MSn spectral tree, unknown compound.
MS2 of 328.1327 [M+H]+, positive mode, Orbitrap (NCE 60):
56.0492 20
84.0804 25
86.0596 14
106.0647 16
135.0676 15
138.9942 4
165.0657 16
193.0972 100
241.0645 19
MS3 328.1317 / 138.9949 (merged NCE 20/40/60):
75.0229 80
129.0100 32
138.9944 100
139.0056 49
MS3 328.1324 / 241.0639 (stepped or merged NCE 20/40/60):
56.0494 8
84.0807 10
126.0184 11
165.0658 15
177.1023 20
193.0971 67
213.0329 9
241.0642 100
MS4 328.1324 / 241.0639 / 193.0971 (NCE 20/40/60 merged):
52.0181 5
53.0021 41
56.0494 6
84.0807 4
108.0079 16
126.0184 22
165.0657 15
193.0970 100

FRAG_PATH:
C14H22N3O4S+, minus C4H9NO gives C10H13N2O3S+, minus OS gives C10H13N2O2+
formula: C14H21N3O4S
smiles: CCN1CCCn2cc(S(=O)(=O)N3CCOCC3)cc2C1=O
name: 2-ETHYL-8-(MORPHOLINE-4-SULFONYL)-1H,2H,3H,4H,5H-PYRROLO[1,2-A][1,4]DIAZEPIN-1-ONE
